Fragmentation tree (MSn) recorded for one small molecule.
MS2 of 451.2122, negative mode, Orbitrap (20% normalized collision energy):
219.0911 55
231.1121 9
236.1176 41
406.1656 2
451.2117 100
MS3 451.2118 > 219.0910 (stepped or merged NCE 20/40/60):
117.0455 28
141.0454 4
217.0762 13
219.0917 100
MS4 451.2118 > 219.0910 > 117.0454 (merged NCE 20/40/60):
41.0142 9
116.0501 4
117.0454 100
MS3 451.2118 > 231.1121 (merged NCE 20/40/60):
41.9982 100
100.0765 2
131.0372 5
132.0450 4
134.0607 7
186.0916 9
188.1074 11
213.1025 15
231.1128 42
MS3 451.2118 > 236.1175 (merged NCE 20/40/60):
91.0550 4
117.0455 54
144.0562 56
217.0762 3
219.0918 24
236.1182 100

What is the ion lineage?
C28H27N4O2- -(C13H16N2O2)-> C15H11N2- -(C8H6)-> C7H5N2-
C28H27N4O2- -(C15H12N2)-> C13H15N2O2-
C28H27N4O2- -(C13H13NO2)-> C15H14N3-
Adduct	[M-H]-
Formula	C28H28N4O2
Smiles	CC(C)C(C(=O)NC(Cc1ccccc1)c1nc2ccccc2[nH]1)N1Cc2ccccc2C1=O
